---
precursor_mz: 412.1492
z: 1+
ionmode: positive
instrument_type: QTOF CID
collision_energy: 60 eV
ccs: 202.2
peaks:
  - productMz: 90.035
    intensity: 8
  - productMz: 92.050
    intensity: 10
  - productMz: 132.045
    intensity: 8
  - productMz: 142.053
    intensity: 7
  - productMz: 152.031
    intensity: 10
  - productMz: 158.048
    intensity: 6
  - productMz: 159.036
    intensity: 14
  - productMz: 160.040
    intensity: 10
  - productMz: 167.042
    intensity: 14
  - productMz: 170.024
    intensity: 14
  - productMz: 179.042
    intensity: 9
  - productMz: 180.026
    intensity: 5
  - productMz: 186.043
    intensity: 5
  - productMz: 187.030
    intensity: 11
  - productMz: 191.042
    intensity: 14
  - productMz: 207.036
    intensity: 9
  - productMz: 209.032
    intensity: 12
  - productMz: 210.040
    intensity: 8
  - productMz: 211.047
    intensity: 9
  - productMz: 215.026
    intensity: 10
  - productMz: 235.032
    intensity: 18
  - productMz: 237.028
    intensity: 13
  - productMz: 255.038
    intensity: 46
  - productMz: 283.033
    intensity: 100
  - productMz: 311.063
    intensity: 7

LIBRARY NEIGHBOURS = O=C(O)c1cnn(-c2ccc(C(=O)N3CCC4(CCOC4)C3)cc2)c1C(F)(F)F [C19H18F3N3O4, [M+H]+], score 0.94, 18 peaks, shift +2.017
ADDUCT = [M+H]+
NEUTRAL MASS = 411.1406
FORMULA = C19H20F3N3O4
SMILES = C1OCCC1CNC(=O)c1ccc(-n2ncc(C(=O)OCC)c2C(F)(F)F)cc1
